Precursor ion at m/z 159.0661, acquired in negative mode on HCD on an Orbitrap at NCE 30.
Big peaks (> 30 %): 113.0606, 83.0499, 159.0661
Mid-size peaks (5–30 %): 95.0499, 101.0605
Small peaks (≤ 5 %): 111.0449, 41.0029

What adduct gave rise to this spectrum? [M-H]-
So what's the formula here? C7H12O4
Canonical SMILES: CC(O)(C(=O)O)C1CCOC1
